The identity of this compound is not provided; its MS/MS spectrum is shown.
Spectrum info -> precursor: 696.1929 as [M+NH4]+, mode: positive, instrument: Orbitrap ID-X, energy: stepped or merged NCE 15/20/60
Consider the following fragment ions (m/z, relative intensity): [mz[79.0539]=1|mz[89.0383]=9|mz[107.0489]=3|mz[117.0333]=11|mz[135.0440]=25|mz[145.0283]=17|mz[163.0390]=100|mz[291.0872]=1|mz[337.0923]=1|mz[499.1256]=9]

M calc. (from [M+NH4]+): 696.1929 - 18.0338 = 678.1591 Da
704 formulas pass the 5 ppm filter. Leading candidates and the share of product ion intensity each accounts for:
C27H30N6O13S -0.1 ppm, 100%
C27H35F5O10S2 -0.2 ppm, 100%
C36H24F6N2O5 +0.2 ppm, 100%
C21H29F3N6O16 -0.2 ppm, 100%
C34H30O15 +0.9 ppm, 99%
Fragment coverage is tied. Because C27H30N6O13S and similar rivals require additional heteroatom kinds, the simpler C34H30O15 is chosen (+0.9 ppm; RDBE 20).
With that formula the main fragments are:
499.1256 C25H23O11+, loss of C9H11NO4
163.0390 C9H7O3+, loss of C25H27NO12; caffeoyl acylium
145.0283 C9H5O2+, loss of C25H29NO13
135.0440 C8H7O2+, loss of C26H27NO13
117.0333 C8H5O+, loss of C26H29NO14
89.0383 C7H5+, loss of C27H29NO15
Taken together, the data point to 3,4,5-tricaffeoylquinic acid (C34H30O15; O=C(C=Cc1ccc(O)c(O)c1)OC1CC(O)(C(=O)O)CC(OC(=O)C=Cc2ccc(O)c(O)c2)C1OC(=O)C=Cc1ccc(O)c(O)c1).
npclassifier: Shikimates and Phenylpropanoids > Phenylpropanoids (C6-C3)
Organisms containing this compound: Ipomoea batatas, Artemisia annua
